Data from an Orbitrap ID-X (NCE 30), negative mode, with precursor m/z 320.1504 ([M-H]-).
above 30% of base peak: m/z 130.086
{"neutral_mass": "321.1576", "formula": "C17H23NO5", "precursor_ion": "C17H22NO5-", "class": "Organic acids and derivatives / Carboxylic acids and derivatives", "smiles": "CCC(C)C(NC(=O)Cc1ccc2c(c1)OCCCO2)C(=O)O"}
